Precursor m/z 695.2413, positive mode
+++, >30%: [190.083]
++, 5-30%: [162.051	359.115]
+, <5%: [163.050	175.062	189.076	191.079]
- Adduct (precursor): [2M+Na]+
- Identify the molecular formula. C15H20N4O3S
- Determine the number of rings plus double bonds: 8
- Resolved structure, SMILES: Cc1ccc(C)c(S(=O)(=O)Nc2c(C(C)C)n[nH]c2C(N)=O)c1
- Instrument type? Bruker timsTOF Pro 2
- Energy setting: 60 eV
- CCS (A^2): 255.9
